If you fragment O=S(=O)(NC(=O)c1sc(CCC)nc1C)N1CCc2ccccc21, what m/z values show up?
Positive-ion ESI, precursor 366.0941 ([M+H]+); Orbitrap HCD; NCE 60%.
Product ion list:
> 30 % at m/z 167.064.
5–30 % at m/z 120.081, 138.025.
≤ 5 % at m/z 91.054, 113.029, 118.065, 142.069, 185.075.
